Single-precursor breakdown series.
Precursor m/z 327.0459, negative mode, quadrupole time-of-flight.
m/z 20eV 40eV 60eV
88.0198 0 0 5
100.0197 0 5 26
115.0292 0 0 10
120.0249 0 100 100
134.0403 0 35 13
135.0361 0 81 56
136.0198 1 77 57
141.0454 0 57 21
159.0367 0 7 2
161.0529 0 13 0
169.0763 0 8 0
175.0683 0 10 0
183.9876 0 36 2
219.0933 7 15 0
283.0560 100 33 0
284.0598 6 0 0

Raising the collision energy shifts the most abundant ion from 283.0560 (C12H12FN2O3S-) to 120.0249 (C7H3FN-).
Adduct: [M-H]-
Fragments: 283.0560 C12H12FN2O3S-; 183.9876 C7H3FNO2S-; 120.0249 C7H3FN-; 100.0197 C7H2N-
Formula: C13H13FN2O5S
Smiles: N#Cc1ccc(S(=O)(=O)N2CCOCC2CC(=O)O)cc1F
